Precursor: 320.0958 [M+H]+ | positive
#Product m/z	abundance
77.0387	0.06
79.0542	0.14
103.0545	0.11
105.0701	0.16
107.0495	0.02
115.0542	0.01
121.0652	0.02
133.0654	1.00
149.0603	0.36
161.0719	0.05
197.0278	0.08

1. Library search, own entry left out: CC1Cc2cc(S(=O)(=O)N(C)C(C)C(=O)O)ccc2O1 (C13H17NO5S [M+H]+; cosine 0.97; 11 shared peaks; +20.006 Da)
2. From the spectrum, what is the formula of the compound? C16H17NO4S
3. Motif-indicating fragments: 77.0387 = phenyl
4. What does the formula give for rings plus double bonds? 9
5. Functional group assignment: sulfonamide, benzene ring
6. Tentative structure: CC(NS(=O)(=O)c1ccc2c(c1)OCCO2)c1ccccc1
7. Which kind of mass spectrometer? Bruker timsTOF Pro 2
8. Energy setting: 40 eV
9. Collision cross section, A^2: 174.4
